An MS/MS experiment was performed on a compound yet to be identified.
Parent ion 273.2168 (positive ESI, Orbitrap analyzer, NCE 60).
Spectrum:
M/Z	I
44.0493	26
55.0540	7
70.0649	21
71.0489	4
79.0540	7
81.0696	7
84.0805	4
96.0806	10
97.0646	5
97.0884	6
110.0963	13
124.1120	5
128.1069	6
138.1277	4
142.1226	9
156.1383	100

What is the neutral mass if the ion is [M+H]+? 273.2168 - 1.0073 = 272.2095 Da.
One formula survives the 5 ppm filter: C14H28N2O3, -1.7 ppm off, RDBE 2.
Major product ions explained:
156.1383 C9H18NO+, loss of C5H11NO2
142.1226 C8H16NO+, loss of C6H13NO2
110.0963 C7H12N+, loss of C7H17NO3
96.0806 C6H10N+, loss of C8H19NO3
81.0696 C6H9+, loss of C8H20N2O3
79.0540 C6H7+, loss of C8H22N2O3
70.0649 C4H8N+, loss of C10H21NO3
55.0540 C4H7+, loss of C10H22N2O3
44.0493 C2H6N+, loss of C12H23NO3
Substructures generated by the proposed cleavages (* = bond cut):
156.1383 *CC(CC1CCCOC1)N(*)C
142.1226 *C(CN)CC1CCCOC1
55.0540 *C(C)(C)C
What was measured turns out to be CN(C(=O)OC(C)(C)C)C(CN)CC1CCCOC1, i.e. C14H28N2O3.
